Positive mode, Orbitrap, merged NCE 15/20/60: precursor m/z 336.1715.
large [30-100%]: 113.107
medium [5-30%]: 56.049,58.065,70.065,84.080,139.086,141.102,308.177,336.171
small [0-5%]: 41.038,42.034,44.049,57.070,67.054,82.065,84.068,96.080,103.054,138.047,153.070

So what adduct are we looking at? [M+H]+
Determine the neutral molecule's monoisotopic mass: 335.1645
Neutral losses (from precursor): CO (carbon monoxide) to 308.177
Write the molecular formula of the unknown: C17H22FN3O3
Anyone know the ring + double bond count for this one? 8
Does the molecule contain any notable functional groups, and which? lactam, methoxy, urea, benzene ring, piperazine, aryl fluoride
Structure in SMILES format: COc1ccc(CCNC(=O)N2CCN(C3CC3)C(=O)C2)cc1F
